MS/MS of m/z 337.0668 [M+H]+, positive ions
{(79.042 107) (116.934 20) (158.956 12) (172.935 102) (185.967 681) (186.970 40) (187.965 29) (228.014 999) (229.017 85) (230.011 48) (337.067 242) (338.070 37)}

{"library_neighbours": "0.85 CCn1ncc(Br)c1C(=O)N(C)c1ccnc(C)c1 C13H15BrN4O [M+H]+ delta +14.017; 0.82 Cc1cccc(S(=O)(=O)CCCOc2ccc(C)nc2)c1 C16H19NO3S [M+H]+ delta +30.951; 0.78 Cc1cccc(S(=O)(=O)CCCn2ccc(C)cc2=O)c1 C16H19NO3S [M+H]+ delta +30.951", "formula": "C14H17BrN4O", "fragments": "228.014 C8H11BrN3+; 185.967 C5H5BrN3+; 172.935 C4H2BrN2O+; 79.042 C5H5N+", "groups": "amide, pyridine, pyrazole, aryl bromide", "smiles": "Cc1cc(N(C)C(=O)c2nn(C(C)C)cc2Br)ccn1", "instrument": "Bruker timsTOF Pro 2", "collision_energy": "stepped 20/40/60 eV", "ccs": "174.2"}
